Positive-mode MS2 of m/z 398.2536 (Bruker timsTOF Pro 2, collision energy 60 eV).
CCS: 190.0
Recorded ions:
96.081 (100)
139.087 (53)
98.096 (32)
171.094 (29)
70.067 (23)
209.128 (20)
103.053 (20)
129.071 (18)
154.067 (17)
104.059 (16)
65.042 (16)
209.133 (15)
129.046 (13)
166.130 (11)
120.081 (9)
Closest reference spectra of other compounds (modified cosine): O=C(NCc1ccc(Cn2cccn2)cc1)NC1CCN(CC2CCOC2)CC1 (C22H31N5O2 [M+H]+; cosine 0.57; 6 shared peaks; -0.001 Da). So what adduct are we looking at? [M+H]+. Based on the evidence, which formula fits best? C22H31N5O2. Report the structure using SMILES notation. c1c(CNC(=O)NC2CCN(CC3CCOC3)CC2)cccc1Cn1cccn1.
